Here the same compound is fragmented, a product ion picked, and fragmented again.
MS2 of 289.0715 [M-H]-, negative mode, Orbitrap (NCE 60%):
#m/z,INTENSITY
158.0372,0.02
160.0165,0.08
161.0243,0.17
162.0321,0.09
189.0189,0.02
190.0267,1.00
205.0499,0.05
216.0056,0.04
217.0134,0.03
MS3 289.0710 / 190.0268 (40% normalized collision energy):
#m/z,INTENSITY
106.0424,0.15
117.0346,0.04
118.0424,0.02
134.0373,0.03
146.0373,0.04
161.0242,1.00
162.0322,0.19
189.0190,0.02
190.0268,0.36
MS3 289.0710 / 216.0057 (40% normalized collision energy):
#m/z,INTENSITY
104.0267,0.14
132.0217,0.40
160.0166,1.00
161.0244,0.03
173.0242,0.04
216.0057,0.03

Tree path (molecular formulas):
C15H13O6-, minus C5H7O2 gives C10H6O4-
C15H13O6-, minus C4H9O gives C11H4O5-
{"formula": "C15H14O6", "class": "Organoheterocyclic compounds > Naphthopyrans > Naphthopyranones", "name": "O8-Demethylfonsecin B", "smiles": "COc1cc(O)cc2cc3c(c(O)c12)C(=O)CC(C)(O)O3"}
